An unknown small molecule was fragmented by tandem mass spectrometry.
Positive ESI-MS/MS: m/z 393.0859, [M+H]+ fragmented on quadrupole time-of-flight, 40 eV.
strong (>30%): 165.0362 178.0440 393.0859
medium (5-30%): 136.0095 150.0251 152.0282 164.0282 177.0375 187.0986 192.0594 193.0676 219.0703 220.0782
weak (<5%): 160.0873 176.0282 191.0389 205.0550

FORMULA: C17H17FN4O2S2
RDBE: 11
GROUPS: aniline nitrogen; sulfonamide; benzene ring; piperazine; thiophene; pyrimidine; aryl fluoride
SMILES: Cc1ccc(F)c(S(=O)(=O)N2CCN(c3ncnc4ccsc34)CC2)c1
